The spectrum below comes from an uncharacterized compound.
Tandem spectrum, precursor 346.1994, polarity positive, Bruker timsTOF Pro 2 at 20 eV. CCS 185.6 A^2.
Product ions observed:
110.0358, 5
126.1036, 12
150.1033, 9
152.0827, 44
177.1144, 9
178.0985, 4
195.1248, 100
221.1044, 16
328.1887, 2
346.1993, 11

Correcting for [M+H]+, the parent compound comes out at 346.1994 - 1.0073 = 345.1921 Da.
Accurate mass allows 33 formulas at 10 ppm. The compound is C16H23N7O2 (+2.3 ppm, 9 rings plus double bonds).
Major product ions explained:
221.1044 C10H13N4O2+, loss of C6H11N3
195.1248 C9H15N4O+, loss of C7H9N3O
177.1144 C9H13N4+, loss of C7H11N3O2
152.0827 C7H10N3O+, loss of C9H14N4O
126.1036 C6H12N3+, loss of C10H12N4O2
Conclusion: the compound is CC(C)n1ccc(NC(=O)NC2CCCN(c3ccn(C)n3)C2=O)n1, formula C16H23N7O2.
